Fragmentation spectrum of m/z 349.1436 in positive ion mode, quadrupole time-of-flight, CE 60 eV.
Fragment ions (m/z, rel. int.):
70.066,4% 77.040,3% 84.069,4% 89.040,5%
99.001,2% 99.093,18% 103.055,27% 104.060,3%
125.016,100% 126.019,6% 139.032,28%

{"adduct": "[M+H]+", "neutral_mass": "348.1353", "precursor_ion": "C17H22ClN4O2+", "fragments": "139.032 C8H8Cl+, 125.016 C7H6Cl+, 103.055 C8H7+, 99.093 C5H11N2+, 89.040 C7H5+", "diagnostic_ions": "125.016 = chlorobenzyl, 77.040 = phenyl", "formula": "C17H21ClN4O2", "rdbe": "9", "groups": "amide, tertiary amine, benzene ring, piperazine, aryl chloride", "smiles": "Cc1nc(CN2CCN(C(=O)CCc3ccc(Cl)cc3)CC2)no1"}
